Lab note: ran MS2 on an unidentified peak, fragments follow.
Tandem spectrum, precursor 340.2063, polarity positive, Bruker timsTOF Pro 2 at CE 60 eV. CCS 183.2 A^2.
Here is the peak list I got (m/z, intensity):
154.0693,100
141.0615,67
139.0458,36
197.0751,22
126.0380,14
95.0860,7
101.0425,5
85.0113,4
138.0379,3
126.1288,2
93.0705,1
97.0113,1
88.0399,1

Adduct [M+H]+ -> M = 340.2063 - 1.0073 = 339.1990 Da
Searched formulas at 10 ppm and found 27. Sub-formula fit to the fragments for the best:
C17H29N3O2S +2.9 ppm, 100%
C10H26FN9OS +7.4 ppm, 90%
C12H27F2N7S -7.8 ppm, 90%
C14H25N7O3 -8.4 ppm, 43%
C22H29NS -9.0 ppm, 91%
m/z 197.0751 fits C9H13N2OS+ from C17H29N3O2S but has no sub-formula in C22H29NS.
In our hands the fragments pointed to C17H29N3O2S: +2.9 ppm, RDBE 5.
Working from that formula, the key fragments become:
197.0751 C9H13N2OS+, loss of C8H17NO
154.0693 C8H12NS+, loss of C9H18N2O2
141.0615 C7H11NS+, loss of C10H19N2O2
139.0458 C7H9NS+, loss of C10H21N2O2
126.0380 C6H8NS+, loss of C11H22N2O2
95.0860 C7H11+, loss of C10H19N3O2S
Substructures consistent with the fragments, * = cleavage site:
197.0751 *C(=O)NCCc1nc(CC)c(C)s1
154.0693 *CCc1nc(CC)c(C)s1
141.0615 *Cc1nc(CC)c(C)s1
139.0458 *Cc1nc(CC)c(C)s1
We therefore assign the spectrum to CCc1nc(CCNC(=O)N(C)CC2CCCCC2O)sc1C, a compound of formula C17H29N3O2S.
